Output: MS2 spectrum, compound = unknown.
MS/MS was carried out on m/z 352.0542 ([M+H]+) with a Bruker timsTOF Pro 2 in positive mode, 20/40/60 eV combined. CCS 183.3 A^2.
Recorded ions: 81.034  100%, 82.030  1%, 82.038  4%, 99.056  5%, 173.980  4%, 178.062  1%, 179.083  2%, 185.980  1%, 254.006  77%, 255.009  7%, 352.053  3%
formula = C13H13N5O3S2
smiles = Cc1cc(NC(=O)CSc2nnc(NCc3ccco3)s2)on1
